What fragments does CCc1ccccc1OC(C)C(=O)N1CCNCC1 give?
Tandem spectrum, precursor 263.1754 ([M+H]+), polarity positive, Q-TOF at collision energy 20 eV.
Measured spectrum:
strong (>30%): 149.097 263.176 113.108
medium (5-30%): 87.092 142.111 85.077 141.103 121.066 86.084 69.058
weak (<5%): 68.050 245.166
Ion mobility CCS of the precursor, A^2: 162.2
